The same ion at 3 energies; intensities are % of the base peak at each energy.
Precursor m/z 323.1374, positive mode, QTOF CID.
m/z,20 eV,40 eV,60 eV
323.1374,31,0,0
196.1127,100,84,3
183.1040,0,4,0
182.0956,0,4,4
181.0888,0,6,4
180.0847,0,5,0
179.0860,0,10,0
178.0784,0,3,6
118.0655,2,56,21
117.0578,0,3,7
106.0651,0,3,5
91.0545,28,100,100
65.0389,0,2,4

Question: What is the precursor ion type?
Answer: [M+H]+
Question: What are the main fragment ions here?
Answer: 179.0860 C14H11+, 118.0655 C8H8N+, 91.0545 C7H7+
Question: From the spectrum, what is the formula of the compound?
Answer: C17H17F3N2O
Question: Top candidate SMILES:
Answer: O=C(CNc1ccccc1Cc1ccccc1)NCC(F)(F)F
